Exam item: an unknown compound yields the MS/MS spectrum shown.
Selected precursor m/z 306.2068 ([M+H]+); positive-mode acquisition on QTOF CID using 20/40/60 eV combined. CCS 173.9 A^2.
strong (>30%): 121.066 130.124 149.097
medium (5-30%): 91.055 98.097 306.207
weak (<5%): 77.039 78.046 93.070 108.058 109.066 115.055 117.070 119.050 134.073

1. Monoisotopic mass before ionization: 305.1991
2. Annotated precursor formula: C18H28NO3+
3. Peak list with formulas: 149.097 C10H13O+, 130.124 C7H16NO+, 121.066 C8H9O+
4. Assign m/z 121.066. C8H9O+
5. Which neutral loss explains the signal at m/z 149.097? C8H15NO2
6. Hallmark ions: 91.055 = benzyl/tropylium; 77.039 = phenyl
7. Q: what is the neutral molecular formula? C18H27NO3
8. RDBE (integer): 6
9. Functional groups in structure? amide, methoxy, benzene ring, piperidine
10. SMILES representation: CCC(C(=O)N1CCCC(COC)C1)c1ccc(OC)cc1
